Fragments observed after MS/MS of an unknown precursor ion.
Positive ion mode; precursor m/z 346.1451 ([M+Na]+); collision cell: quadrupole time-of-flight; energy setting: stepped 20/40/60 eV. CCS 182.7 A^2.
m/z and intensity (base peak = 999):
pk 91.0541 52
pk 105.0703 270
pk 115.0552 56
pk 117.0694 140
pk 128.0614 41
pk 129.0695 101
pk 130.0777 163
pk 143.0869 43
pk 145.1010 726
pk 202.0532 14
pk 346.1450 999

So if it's [M+Na]+, the molecule itself is 346.1451 - 22.9892 = 323.1559 Da.
Of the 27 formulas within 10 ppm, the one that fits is C17H25NO3S (+1.1 ppm, RDBE 6).
Annotated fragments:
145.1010 C11H13+, loss of C6H12NNaO3S
130.0777 C10H10+, loss of C7H15NNaO3S
129.0695 C10H9+, loss of C7H16NNaO3S
117.0694 C9H9+, loss of C8H16NNaO3S
105.0703 C8H9+, loss of C9H16NNaO3S
These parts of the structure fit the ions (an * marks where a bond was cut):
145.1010 *C(c1ccccc1C)C1CC1
130.0777 *c1ccccc1C(*)C1CC1
129.0695 *c1ccccc1C(*)C1CC1
105.0703 *C(*)c1ccccc1C
Annotated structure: N-[cyclopropyl(2-methylphenyl)methyl]-1-(oxan-4-yl)methanesulfonamide (C17H25NO3S), Cc1ccccc1C(NS(=O)(=O)CC1CCOCC1)C1CC1
